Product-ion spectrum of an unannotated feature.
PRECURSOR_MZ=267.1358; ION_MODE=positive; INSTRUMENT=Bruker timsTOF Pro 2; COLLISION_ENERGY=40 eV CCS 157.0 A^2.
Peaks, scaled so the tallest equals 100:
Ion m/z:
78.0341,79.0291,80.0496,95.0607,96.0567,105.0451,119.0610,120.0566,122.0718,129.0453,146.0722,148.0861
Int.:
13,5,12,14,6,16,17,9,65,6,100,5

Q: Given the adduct [M+H]+, what is the neutral mass? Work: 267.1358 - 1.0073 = 266.1285 Da.
Candidates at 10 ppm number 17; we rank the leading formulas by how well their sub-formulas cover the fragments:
C14H14N6 +2.0 ppm, 96%
C11H15FN6O -2.3 ppm, 96%
C13H19ClN4 -4.9 ppm, 94%
C13H18N2O4 +7.0 ppm, 29%
Rather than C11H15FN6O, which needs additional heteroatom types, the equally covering C14H14N6 is selected (+2.0 ppm, RDBE 11).
So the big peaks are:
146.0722 C8H8N3+, loss of C6H7N3
122.0718 C6H8N3+, loss of C8H7N3
120.0566 C6H6N3+, loss of C8H9N3
119.0610 C7H7N2+, loss of C7H8N4
105.0451 C6H5N2+, loss of C8H10N4
80.0496 C5H6N+, loss of C9H9N5
78.0341 C5H4N+, loss of C9H11N5
Annotation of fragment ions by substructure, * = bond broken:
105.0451 *c1ncccc1C#N
80.0496 *c1cccnc1*
78.0341 *c1cccnc1*
Best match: 2-[4-(pyrimidin-2-yl)piperazin-1-yl]pyridine-3-carbonitrile (C14H14N6), SMILES c1ccnc(N2CCN(c3ncccn3)CC2)c1C#N
